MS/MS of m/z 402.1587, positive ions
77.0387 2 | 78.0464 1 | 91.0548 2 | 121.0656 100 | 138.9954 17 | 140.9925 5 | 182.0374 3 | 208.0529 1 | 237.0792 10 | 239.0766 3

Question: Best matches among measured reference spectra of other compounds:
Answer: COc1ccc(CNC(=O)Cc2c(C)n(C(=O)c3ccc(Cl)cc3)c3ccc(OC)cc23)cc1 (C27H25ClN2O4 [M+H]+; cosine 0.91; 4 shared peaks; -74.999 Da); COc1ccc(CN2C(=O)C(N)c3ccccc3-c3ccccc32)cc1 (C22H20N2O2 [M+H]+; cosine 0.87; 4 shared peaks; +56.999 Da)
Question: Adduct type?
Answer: [M+H]+
Question: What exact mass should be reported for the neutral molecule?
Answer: 401.1506
Question: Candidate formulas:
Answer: C21H24ClN3O3 (+2.0 ppm), C15H25F2NO9 (+4.2 ppm), C19H28FNO3S2 (+4.9 ppm), C16H21F6N3O2 (-5.9 ppm), C9H21F6N9S (-7.6 ppm); 119 CHNOPSFCl formulas within 10 ppm
Question: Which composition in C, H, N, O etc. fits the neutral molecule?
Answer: C21H24ClN3O3
Question: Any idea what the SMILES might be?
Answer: COc1ccc(CNC(=O)CN2CCN(C(=O)c3ccccc3Cl)CC2)cc1
Question: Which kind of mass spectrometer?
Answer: Bruker timsTOF Pro 2
Question: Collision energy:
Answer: 40 eV
Question: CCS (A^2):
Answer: 207.4
